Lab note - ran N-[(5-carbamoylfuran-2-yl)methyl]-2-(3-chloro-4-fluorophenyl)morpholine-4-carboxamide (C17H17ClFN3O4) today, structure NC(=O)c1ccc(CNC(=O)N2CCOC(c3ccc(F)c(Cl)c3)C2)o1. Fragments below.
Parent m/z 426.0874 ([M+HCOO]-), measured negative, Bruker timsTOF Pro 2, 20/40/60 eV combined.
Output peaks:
380.082 | 1.000 = C17H16ClFN3O4-; 214.044 | 0.467 = C10H10ClFNO-; 165.030 | 0.248 = C7H5N2O3-; 170.999 | 0.081; 184.032 | 0.081; 171.002 | 0.073 = C8H5ClFO-; 184.035 | 0.038
CCS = 194.1
